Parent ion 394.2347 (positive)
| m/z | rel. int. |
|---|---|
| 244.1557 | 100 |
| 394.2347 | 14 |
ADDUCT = [M+H]+
NEUTRAL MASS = 393.2277
FORMULA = C21H27N7O
PRECURSOR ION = C21H28N7O+
SMILES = c1nn(C)c2nc(C)nc(N3CCC(COc4cc(C5CCC5)ncn4)CC3)c12
INSTRUMENT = Orbitrap ID-X
COLLISION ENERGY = 20% (normalized)
